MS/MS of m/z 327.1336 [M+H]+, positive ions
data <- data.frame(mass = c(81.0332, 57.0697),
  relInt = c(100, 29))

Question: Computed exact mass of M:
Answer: 326.1267
Question: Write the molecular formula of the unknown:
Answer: C18H18N2O4
Question: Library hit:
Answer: 2-(2-furylmethyl)-N-isobutyl-1,3-dioxo-5-isoindolinecarboxamide
Question: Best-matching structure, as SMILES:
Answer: CC(C)CNC(=O)c1ccc2c(c1)C(=O)N(Cc1ccco1)C2=O
Question: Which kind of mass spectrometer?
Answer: Orbitrap ID-X
Question: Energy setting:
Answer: NCE 60%
